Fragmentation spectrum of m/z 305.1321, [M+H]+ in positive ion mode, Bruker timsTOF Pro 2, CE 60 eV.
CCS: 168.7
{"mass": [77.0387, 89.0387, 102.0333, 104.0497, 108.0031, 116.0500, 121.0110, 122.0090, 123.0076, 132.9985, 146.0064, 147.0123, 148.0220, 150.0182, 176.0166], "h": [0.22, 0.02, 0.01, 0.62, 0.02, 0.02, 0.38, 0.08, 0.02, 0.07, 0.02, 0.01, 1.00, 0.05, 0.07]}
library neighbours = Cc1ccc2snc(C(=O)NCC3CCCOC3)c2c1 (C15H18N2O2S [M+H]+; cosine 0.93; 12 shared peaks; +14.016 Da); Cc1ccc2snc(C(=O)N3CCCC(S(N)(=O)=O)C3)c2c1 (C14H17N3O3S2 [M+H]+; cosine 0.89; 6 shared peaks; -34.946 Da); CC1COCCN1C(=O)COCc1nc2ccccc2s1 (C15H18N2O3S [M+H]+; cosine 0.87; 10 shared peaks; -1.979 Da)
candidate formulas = C16H20N2O2S (+0.9 ppm), C11H21ClN6S (+3.7 ppm), C21H17FO (-5.0 ppm), C15H25ClO2S (-5.1 ppm), C10H22F2N2O4S (-6.6 ppm); 42 CHNOPSFCl formulas within 10 ppm
formula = C16H20N2O2S
precursor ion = C16H21N2O2S+
fragments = 176.0166 C9H6NOS+, 148.0220 C8H6NS+, 77.0387 C6H5+
diagnostic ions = 77.0387 = phenyl
smiles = CCOCC1CCN(C(=O)c2nsc3ccc(C)cc23)C1
